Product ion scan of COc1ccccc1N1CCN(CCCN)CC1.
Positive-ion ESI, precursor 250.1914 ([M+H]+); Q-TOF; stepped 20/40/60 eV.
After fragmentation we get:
250.192	100 "C14H24N3O+"
233.166	43 "C14H21N2O+"
190.111	27 "C11H14N2O+"
205.135	25 "C12H17N2O+"
120.045	15 "C7H6NO+"
134.061	8 "C8H8NO+"
193.135	8 "C11H17N2O+"
150.092	7 "C9H12NO+"
162.092	7 "C10H12NO+"
175.088	5 "C10H11N2O+"
118.066	3 "C8H8N+"
91.055	2 "C7H7+"
